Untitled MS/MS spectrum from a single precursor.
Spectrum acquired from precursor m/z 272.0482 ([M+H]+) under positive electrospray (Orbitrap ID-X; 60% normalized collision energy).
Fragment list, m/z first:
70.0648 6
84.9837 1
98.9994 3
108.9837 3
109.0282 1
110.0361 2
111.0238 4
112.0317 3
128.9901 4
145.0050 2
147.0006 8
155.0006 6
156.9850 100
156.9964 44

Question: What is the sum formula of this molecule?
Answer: C12H11ClFNO3
Question: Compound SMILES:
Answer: c1(F)cccc(C(=O)N2CCCC2C(=O)O)c1Cl
